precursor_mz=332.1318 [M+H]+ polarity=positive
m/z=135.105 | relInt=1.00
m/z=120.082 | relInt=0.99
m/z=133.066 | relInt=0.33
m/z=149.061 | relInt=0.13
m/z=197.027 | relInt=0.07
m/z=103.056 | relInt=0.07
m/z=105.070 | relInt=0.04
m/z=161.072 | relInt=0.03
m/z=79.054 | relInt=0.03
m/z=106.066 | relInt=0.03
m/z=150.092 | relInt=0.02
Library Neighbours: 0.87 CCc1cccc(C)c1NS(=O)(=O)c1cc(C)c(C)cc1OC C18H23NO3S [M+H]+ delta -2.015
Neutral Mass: 331.1242
Candidate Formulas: C18H21NO3S (+0.9 ppm), C10H17N7O6 (+1.5 ppm), C16H18FN5S (-6.6 ppm), C12H26ClNO5S (+7.6 ppm); 53 CHNOPSFCl formulas within 10 ppm
Formula: C18H21NO3S
Fragments: 197.027 C9H9O3S+, 135.105 C9H13N+, 133.066 C9H9O+, 120.082 C8H10N+, 103.056 C8H7+
Smiles: CCc1cccc(C)c1NS(=O)(=O)c1ccc2c(c1)CC(C)O2
Instrument: Bruker timsTOF Pro 2
Collision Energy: 40 eV
Ccs: 198.6
